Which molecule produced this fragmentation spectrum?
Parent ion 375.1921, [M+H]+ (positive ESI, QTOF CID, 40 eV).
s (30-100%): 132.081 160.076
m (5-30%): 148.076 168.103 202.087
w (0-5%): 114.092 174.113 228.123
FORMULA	C20H26N2O5
SMILES	O=C(O)CCN(CC1CCCO1)C(=O)CCN1C(=O)CCc2ccccc21
